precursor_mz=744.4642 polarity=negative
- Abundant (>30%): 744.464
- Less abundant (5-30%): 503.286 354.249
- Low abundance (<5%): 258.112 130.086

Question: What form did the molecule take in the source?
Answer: [M-H]-
Question: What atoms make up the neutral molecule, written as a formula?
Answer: C38H63N7O8
Question: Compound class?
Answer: Carboxylic acids and derivatives / Amino acids, peptides, and analogues
Question: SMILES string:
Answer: CCC(C)C(NC(=O)C(Cc1ccc(O)cc1)NC(=O)C1CCCN1C(=O)C(NC(=O)C(N)CCCCN)C(C)CC)C(=O)NC(CC(C)C)C(=O)O
Question: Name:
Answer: Neuromedin N
Question: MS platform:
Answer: Orbitrap ID-X
Question: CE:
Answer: NCE 20
